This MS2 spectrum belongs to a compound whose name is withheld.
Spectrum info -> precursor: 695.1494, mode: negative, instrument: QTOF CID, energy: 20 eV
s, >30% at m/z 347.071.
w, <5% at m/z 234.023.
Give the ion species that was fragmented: [2M-H]-. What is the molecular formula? C16H16N2O5S. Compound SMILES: COc1ccc(-c2nc(C(=O)N3CCOCC3C(=O)O)cs2)cc1.
